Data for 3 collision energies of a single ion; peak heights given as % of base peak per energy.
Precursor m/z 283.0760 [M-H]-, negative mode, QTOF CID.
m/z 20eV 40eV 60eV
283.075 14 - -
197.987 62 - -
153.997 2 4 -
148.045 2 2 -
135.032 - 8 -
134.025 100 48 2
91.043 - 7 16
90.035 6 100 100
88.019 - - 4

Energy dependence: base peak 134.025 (C7H4NO2-) at low CE -> 90.035 (C6H4N-) at high CE.
Product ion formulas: 197.987 C7H4NO4S-; 134.025 C7H4NO2-; 91.043 C6H5N-; 90.035 C6H4N-
Molecular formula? C12H16N2O4S
Propose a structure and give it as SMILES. O=C(O)c1cccc(NS(=O)(=O)N2CCCCC2)c1
